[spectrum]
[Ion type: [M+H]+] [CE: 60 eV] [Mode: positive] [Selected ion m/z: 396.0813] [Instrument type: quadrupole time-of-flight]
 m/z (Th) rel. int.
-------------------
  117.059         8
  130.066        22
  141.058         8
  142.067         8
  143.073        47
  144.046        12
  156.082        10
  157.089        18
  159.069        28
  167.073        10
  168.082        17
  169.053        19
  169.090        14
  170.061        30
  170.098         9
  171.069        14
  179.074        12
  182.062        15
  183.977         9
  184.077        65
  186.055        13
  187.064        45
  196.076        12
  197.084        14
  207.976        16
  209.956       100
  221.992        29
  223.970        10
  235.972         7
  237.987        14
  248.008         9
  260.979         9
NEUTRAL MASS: 395.0732
FORMULA: C18H22BrNO4
FRAGMENTS: 209.956 C8H5BrNO+, 187.064 C11H9NO2+, 184.077 C12H10NO+
SMILES: CC(C)(CC(=O)N1CC2(CCOCC2)c2ccc(Br)cc21)C(=O)O
